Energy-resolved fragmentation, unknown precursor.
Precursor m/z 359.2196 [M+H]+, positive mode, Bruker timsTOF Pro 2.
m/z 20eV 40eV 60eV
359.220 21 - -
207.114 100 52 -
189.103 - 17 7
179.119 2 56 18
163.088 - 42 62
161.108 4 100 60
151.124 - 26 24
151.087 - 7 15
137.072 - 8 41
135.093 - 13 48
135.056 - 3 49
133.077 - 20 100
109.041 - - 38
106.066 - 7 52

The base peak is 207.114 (C11H15N2O2+) when the collision energy is low and 133.077 (C8H9N2+) when it is high.
Top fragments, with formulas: 207.114 C11H15N2O2+, 189.103 C11H13N2O+, 179.119 C10H15N2O+, 163.088 C9H11N2O+, 161.108 C10H13N2+, 151.124 C9H15N2+, 151.087 C8H11N2O+, 137.072 C7H9N2O+. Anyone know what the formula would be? C18H26N6O2. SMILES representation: CCn1cc(C(=O)N2CCCC(n3ccnn3)C2)c(C2CCOCC2)n1.
